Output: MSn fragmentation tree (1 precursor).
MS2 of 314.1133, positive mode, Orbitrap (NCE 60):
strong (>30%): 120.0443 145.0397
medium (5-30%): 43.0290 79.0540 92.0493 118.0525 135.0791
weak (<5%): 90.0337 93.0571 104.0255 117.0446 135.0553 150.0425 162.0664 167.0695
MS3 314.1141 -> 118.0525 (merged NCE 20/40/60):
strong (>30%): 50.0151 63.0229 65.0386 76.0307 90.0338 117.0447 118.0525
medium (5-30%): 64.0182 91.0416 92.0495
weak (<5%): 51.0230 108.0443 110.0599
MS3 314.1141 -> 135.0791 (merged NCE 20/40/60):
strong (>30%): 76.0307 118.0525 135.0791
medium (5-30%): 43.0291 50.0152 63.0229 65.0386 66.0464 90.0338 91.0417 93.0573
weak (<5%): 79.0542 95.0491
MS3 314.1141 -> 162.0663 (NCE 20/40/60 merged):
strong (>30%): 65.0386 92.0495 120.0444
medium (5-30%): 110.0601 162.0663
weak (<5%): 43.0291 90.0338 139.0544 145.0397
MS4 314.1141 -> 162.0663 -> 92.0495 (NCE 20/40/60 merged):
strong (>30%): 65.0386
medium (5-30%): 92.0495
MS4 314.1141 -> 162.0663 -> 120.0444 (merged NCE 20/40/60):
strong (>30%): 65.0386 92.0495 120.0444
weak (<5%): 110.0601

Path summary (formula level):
C16H16N3O4+ -(C9H10NO4)-> C7H6N2+
C16H16N3O4+ -(C9H7O4)-> C7H9N3+
C16H16N3O4+ -(C8H8O3)-> C8H8N3O+ -(CH2N2)-> C7H6NO+
Q: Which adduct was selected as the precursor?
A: [M+H]+
Q: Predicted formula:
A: C16H15N3O4
Q: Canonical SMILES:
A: C(=O)(O)Cc1ccc(OC(=O)c2ccc(N=C(N)N)cc2)cc1
